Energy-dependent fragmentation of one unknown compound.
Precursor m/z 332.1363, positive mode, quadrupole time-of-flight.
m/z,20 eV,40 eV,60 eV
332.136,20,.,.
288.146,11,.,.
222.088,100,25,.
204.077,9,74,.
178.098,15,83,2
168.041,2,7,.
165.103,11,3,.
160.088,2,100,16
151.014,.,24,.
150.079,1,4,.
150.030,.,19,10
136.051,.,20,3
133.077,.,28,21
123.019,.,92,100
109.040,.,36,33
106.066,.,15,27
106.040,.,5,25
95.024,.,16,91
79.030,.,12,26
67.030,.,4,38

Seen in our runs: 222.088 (C10H12N3O3+) tops the low-energy scan, 123.019 (C5H3N2O2+) tops the high-energy scan.
{"adduct": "[M+H]+", "fragments": "288.146 C14H18N5O2+; 222.088 C10H12N3O3+; 204.077 C10H10N3O2+; 178.098 C9H12N3O+; 165.103 C9H13N2O+; 160.088 C9H10N3+; 151.014 C6H3N2O3+; 150.030 C6H4N3O2+", "formula": "C15H17N5O4", "smiles": "CC(C)C(NC(=O)c1cnc(C(=O)O)cn1)c1nc(C2CC2)no1", "name": "5-{[1-(3-cyclopropyl-1,2,4-oxadiazol-5-yl)-2-methylpropyl]carbamoyl}pyrazine-2-carboxylic acid"}
